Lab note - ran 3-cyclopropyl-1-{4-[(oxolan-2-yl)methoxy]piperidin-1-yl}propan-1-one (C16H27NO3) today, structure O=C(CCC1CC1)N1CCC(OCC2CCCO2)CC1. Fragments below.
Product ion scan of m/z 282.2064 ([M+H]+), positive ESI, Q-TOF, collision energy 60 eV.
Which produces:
Intense, > 30 % at m/z 84.081.
Moderate, 5–30 % at m/z 67.054, 82.065.
Faint, ≤ 5 % at m/z 82.029, 84.045, 92.050, 180.137.
CCS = 167.1
